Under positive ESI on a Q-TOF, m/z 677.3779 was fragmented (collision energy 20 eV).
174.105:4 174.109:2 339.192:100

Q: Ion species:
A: [2M+H]+
Q: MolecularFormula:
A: C18H22N6O
Q: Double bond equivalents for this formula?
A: 11
Q: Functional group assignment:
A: urea, benzene ring, pyrazole
Q: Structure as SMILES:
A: Cc1cc(CC(C)NC(=O)Nc2cnn(-c3ccccc3)c2C)n[nH]1
